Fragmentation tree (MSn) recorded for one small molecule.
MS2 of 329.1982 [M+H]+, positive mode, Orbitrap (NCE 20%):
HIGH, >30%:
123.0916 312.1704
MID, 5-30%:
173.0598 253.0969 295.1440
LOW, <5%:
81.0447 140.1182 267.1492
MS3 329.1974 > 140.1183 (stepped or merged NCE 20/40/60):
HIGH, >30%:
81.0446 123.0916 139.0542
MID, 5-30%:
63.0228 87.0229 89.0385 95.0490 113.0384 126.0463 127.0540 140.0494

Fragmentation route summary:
C18H25N4O2+ -(C11H11NO2)-> C7H14N3+
{"formula": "C18H24N4O2", "smiles": "COc1cccc2c1CCC2(N)C(=O)NCc1ccn(C(C)C)n1"}
